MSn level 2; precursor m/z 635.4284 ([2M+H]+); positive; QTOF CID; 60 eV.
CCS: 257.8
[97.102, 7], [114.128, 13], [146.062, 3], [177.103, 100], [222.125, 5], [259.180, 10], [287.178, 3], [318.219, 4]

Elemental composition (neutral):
C18H27N3O2
Q: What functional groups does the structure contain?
amide; aniline nitrogen; benzene ring
Structure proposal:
CNC(=O)Cc1ccc(NCC(=O)NC2CCCCC2C)cc1
Known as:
2-({4-[(methylcarbamoyl)methyl]phenyl}amino)-N-(2-methylcyclohexyl)acetamide
